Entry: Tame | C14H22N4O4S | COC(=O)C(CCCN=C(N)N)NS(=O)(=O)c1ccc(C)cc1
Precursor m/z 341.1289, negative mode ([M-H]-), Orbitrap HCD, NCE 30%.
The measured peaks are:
63.962 / 3 O2S-; 155.017 / 100 C7H7O2S-; 170.028 / 19 C7H8NO2S-; 239.085 / 15; 267.080 / 24; 299.106 / 5
